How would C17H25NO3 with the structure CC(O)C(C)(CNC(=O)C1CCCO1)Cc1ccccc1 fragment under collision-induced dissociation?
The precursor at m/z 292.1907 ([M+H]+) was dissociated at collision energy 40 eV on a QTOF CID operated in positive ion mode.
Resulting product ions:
117.071(100)[C9H9+] 71.050(61)[C4H7O+] 91.055(37)[C7H7+] 159.117(16)[C12H15+] 131.086(7)[C10H11+] 115.055(7)[C9H7+]
105.071(3) 129.072(3)[C10H9+]
